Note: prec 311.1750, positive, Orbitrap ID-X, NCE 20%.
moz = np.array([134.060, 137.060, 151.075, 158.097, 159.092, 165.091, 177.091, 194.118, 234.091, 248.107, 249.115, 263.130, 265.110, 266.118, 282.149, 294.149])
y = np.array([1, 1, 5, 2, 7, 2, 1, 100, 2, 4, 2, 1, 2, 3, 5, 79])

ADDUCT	[M+H]+
NEUTRAL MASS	310.1681
FORMULA	C19H22N2O2
RDBE	10
SMILES	CCOc1ccc(C(CN)c2c[nH]c3ccccc23)cc1OC
